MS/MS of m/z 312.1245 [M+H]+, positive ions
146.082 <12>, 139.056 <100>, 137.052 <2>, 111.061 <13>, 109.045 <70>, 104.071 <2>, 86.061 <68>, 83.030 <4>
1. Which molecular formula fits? C15H18FNO5
2. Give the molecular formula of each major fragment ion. 146.082 C6H12NO3+, 139.056 C8H8FO+, 111.061 C7H8F+, 109.045 C7H6F+, 86.061 C4H8NO+, 83.030 C5H4F+
3. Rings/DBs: 7
4. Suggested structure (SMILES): COc1ccc(F)cc1CC(=O)N1CCOCC1CC(=O)O
5. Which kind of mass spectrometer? Bruker timsTOF Pro 2
6. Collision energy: 40 eV
7. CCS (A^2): 167.0
